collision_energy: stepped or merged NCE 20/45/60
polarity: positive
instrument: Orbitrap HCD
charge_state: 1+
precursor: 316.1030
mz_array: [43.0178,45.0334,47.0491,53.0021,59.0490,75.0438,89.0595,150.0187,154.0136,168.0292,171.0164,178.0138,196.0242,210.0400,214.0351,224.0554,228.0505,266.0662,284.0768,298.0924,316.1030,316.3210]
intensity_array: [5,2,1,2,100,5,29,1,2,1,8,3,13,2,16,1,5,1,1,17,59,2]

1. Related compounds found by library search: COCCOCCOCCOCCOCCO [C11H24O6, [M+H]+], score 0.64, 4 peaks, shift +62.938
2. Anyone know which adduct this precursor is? [M+H]+
3. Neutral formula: C13H17NO8
4. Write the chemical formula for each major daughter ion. 298.0924 C13H16NO7+; 89.0595 C4H9O2+; 59.0490 C3H7O+
5. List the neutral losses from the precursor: H2O (water) to 298.0924
6. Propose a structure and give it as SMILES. COC(=O)c1c(OC)c(=O)c(C(=O)O)cn1CC(OC)OC
